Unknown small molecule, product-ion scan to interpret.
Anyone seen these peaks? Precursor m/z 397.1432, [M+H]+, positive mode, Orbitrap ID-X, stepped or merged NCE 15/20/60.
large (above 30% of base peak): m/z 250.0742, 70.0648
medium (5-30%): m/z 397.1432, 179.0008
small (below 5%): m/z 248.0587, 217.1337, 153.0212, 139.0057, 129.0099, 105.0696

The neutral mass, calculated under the [M+H]+ assumption, is 397.1432 - 1.0073 = 396.1359 Da.
Elemental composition C21H21ClN4O2 (+1.6 ppm, RDBE 13), picked from 81 formulas within 5 ppm.
Explaining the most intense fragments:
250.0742 C12H13ClN3O+, loss of C9H9NO
179.0008 C8H4ClN2O+, loss of C13H18N2O
70.0648 C4H8N+, loss of C17H14ClN3O2; pyrrolinium (proline/pyrrolidine immonium)
Which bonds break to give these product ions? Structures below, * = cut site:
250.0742 *N1CCCC1c1nc(-c2cccc(Cl)c2)no1
179.0008 *c1nc(-c2cccc(Cl)c2)no1
70.0648 *C1CCCN1*
Correct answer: O=C(NCCc1ccccc1)N1CCCC1c1nc(-c2cccc(Cl)c2)no1 with formula C21H21ClN4O2
